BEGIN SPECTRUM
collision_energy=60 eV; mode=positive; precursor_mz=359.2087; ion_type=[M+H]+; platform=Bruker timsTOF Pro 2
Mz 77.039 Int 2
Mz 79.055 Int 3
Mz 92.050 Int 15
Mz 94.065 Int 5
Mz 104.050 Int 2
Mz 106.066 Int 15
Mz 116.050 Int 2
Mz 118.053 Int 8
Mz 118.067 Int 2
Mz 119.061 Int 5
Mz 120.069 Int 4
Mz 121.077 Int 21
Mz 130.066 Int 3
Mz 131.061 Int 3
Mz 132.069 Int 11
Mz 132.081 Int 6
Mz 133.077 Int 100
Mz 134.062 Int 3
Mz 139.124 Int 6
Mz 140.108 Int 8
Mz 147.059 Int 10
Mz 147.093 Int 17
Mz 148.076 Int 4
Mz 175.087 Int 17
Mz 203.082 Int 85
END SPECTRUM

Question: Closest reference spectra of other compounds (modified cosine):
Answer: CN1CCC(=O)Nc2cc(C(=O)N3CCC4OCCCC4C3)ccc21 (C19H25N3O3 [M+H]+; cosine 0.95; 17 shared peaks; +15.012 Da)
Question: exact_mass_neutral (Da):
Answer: 358.2005
Question: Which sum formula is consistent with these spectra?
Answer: C19H26N4O3
Question: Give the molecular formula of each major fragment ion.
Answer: 203.082 C11H11N2O2+, 175.087 C10H11N2O+, 147.093 C9H11N2+, 133.077 C8H9N2+, 132.069 C8H8N2+, 121.077 C7H9N2+, 106.066 C7H8N+, 92.050 C6H6N+
Question: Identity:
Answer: 1-methyl-4-oxo-N-[2-(2-oxopiperidin-1-yl)propyl]-2,3,4,5-tetrahydro-1H-1,5-benzodiazepine-7-carboxamide
Question: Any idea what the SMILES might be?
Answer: CC(CNC(=O)c1ccc2c(c1)NC(=O)CCN2C)N1CCCCC1=O
